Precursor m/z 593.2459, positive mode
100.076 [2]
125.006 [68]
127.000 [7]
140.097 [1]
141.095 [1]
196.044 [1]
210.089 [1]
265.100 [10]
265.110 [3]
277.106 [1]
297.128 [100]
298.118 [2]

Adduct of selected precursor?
[2M+H]+
Based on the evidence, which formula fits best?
C14H20N2O3S
Composition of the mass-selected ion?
C28H41N4O6S2+
Major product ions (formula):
265.100 C13H17N2O2S+, 125.006 C6H5OS+
Functional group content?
amide, lactam, methoxy, thiophene
Compound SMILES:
COCCN1CCCN(C(=O)c2cscc2C)CC1=O
MS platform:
Bruker timsTOF Pro 2
Collision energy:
20/40/60 eV combined
CCS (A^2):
228.4
